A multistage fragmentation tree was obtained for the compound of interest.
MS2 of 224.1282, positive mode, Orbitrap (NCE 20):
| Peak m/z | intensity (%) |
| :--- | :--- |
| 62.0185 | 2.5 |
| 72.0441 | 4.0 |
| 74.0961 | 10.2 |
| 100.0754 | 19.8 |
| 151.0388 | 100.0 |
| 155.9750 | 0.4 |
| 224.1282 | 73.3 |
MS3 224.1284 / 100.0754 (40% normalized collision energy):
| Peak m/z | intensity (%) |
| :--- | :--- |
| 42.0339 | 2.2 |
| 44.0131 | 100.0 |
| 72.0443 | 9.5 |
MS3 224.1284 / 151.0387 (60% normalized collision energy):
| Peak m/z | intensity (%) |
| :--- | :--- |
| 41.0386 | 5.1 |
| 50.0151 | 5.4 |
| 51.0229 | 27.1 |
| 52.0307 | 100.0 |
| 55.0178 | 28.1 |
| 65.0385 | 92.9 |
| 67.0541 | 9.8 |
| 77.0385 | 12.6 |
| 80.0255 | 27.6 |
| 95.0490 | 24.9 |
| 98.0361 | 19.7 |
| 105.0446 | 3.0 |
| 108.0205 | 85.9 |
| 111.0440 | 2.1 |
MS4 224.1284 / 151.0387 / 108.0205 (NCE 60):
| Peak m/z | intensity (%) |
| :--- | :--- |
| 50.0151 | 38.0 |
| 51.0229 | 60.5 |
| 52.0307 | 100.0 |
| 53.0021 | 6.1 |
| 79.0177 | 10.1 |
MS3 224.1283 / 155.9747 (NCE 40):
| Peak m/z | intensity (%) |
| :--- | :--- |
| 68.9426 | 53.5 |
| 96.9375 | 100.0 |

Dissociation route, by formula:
C12H18NO3+, minus C7H8O2 gives C5H10NO+
C12H18NO3+, minus C4H11N gives C8H7O3+, minus C2H3O gives C6H4O2+
ADDUCT	[M+H]+
FORMULA	C12H17NO3
SMILES	CCN(CC)C(=O)c1ccc(O)c(OC)c1
NAME	Ethamivan
